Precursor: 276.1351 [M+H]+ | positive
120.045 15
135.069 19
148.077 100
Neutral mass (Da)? 275.1270
State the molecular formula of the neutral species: C14H17N3O3
Which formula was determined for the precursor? C14H18N3O3+
Resolved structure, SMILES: C=CCNC(=O)NC(=O)CN1CCOc2ccccc21
Instrument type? Bruker timsTOF Pro 2
CE: 40 eV
CCS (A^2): 163.3
